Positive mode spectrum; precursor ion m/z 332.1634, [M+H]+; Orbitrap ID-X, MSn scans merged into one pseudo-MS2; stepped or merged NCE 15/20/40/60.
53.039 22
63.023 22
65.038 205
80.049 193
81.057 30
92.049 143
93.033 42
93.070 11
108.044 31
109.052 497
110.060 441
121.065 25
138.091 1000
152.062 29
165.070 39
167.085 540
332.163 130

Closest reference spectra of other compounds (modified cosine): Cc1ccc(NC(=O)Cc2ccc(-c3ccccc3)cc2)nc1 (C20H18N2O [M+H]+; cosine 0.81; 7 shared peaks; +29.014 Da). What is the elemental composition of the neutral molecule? C22H21NO2. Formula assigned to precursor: C22H22NO2+. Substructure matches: amide, benzene ring. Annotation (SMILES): c1cc(-c2ccccc2)ccc1CC(=O)Nc1ccccc1OCC.
